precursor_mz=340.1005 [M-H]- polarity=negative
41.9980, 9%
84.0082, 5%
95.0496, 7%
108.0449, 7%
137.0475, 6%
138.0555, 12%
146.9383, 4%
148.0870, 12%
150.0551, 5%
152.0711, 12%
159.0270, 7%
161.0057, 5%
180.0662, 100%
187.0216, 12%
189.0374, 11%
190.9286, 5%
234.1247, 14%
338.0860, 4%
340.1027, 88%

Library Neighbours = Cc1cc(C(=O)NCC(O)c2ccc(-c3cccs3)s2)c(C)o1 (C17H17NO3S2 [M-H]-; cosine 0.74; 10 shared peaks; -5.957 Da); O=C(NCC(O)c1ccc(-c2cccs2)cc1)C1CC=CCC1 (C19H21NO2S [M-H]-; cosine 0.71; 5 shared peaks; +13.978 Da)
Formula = C19H19NO3S
Fragments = 180.0662 C9H10NO3-; 152.0711 C8H10NO2-; 138.0555 C7H8NO2-
Smiles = Cc1cc(C(=O)NCC(O)c2ccc(-c3ccsc3)cc2)c(C)o1
Instrument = Orbitrap ID-X
Collision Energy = merged NCE 20/30/60
